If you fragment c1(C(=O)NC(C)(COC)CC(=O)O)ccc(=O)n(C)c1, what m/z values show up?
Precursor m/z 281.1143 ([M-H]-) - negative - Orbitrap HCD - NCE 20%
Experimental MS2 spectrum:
ions:
  281.1139: 100.0  # C13H17N2O5-
  249.0872: 7.3  # C12H13N2O4-
  221.0937: 3.3  # C11H13N2O3-
  205.0975: 3.7  # C11H13N2O2-
  151.0507: 67.9  # C7H7N2O2-
  59.0135: 2.3  # C2H3O2-
  41.9981: 5.2  # CNO-
